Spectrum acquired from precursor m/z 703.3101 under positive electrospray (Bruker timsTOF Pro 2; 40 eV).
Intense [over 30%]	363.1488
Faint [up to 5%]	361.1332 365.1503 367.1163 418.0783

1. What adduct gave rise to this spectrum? [2M+Na]+
2. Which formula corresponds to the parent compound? C17H22F2N2O3
